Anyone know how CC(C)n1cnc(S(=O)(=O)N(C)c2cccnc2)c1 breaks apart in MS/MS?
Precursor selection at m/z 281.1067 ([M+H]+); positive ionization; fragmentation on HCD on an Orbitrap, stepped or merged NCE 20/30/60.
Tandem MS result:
m/z = 79.041 | RelativeIntensity = 15 | label = C5H5N+; m/z = 107.060 | RelativeIntensity = 100 | label = C6H7N2+; m/z = 108.068 | RelativeIntensity = 53 | label = C6H8N2+; m/z = 111.092 | RelativeIntensity = 33 | label = C6H11N2+; m/z = 125.071 | RelativeIntensity = 11; m/z = 175.098 | RelativeIntensity = 9; m/z = 191.049 | RelativeIntensity = 43; m/z = 281.107 | RelativeIntensity = 95 | label = C12H17N4O2S+
